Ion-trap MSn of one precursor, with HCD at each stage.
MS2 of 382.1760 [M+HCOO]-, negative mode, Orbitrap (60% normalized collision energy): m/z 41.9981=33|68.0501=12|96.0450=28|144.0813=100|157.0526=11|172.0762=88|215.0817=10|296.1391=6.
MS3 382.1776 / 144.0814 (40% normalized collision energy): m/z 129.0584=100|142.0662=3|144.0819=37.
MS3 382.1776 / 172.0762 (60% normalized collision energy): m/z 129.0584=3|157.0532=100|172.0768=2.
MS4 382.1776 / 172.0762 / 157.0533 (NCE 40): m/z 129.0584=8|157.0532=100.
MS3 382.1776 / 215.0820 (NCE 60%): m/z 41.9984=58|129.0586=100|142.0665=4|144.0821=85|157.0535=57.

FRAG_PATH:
C21H24N3O4-, minus C11H14N2O4 gives C10H10N-
C21H24N3O4-, minus C10H14N2O3 gives C11H10NO-, minus CH3 gives C10H7NO-
C21H24N3O4-, minus C9H13NO2 gives C12H11N2O2-
- What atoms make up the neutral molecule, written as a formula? C20H23N3O2
- SMILES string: CN(CCCc1cc(-c2ccccc2)no1)C(=O)C1(C#N)CCCC1
